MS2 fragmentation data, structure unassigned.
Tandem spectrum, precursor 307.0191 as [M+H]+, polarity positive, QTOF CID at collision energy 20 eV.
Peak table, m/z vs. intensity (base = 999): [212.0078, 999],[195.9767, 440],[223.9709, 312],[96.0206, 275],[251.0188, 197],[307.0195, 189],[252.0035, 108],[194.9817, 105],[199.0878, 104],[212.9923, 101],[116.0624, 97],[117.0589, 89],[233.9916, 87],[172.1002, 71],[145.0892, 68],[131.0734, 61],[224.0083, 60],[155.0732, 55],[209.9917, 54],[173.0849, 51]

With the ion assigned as [M+H]+, the free molecule has mass 307.0191 - 1.0073 = 306.0118.
Allowing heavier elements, C12H11BrN4O fits at +0.7 ppm (RDBE 9).
Diagnostic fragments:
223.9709 C9H7BrNO+, loss of C3H5N3
212.0078 C9H11BrN+, loss of C3HN3O
195.9767 C8H7BrN+, loss of C4H5N3O
194.9817 C9H8Br+, loss of C3H4N4O
131.0734 C9H9N+, loss of C3H3BrN3O
116.0624 C9H8+, loss of C3H4BrN4O
96.0206 C3H2N3O+, loss of C9H10BrN
Annotated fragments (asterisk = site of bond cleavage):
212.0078 *NC1(c2cccc(Br)c2)CC1
194.9817 *C1(c2cccc(Br)c2)CC1
131.0734 *NC1(c2cccc(*)c2)CC1
116.0624 *c1cccc(C2(*)CC2)c1
Confirmed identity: N-[1-(3-bromophenyl)cyclopropyl]-1H-1,2,3-triazole-4-carboxamide, C12H11BrN4O, O=C(NC1(c2cccc(Br)c2)CC1)c1c[nH]nn1
